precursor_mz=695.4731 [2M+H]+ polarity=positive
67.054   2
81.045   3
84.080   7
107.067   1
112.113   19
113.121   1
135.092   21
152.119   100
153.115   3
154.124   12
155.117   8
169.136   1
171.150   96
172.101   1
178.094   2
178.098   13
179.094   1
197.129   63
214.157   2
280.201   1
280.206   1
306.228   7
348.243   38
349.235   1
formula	C18H29N5O2
fragments	197.129 C10H17N2O2+, 171.150 C9H19N2O+, 152.119 C8H14N3+, 135.092 C8H11N2+, 112.113 C7H14N+
diagnostic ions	84.080 = tetrahydropyridinium (piperidine type)
smiles	CC(=O)N1CCC(CCNC(=O)N2CCCCC2c2cn[nH]c2)CC1
instrument	Bruker timsTOF Pro 2
collision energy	60 eV
ccs	271.7
